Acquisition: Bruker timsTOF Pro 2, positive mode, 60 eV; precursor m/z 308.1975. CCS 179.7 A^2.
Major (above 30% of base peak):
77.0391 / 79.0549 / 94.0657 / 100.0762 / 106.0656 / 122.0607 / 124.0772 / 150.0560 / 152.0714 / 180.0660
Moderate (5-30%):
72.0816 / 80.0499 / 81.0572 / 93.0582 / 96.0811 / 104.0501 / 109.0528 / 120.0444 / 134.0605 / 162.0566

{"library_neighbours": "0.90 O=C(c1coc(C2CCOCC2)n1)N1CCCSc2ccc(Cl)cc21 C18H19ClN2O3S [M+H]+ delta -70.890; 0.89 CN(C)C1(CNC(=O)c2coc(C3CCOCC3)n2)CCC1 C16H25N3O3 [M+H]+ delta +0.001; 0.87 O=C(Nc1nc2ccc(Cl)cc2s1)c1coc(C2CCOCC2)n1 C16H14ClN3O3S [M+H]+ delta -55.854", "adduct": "[M+H]+", "formula": "C16H25N3O3", "smiles": "C1(c2nc(C(=O)N3CC(C)N(C)C(C)C3)co2)CCOCC1", "name": "(2R,6S)-1,2,6-trimethyl-4-[2-(oxan-4-yl)-1,3-oxazole-4-carbonyl]piperazine"}
